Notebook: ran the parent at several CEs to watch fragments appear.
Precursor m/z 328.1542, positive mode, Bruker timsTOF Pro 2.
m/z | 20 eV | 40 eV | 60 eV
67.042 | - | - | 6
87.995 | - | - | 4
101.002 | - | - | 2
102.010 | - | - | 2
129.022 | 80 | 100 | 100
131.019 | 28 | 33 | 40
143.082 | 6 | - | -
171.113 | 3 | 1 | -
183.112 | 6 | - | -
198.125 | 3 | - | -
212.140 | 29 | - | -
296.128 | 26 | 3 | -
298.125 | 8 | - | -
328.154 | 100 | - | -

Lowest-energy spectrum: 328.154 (C14H23ClN5O2+) on top. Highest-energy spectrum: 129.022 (C5H6ClN2+) on top.
adduct: [M+H]+
fragments: 296.128 C13H19ClN5O+; 212.140 C10H18N3O2+; 129.022 C5H6ClN2+
formula: C14H22ClN5O2
smiles: COCCN1C(=O)NC2CN(Cc3c(Cl)cnn3C)CCC21
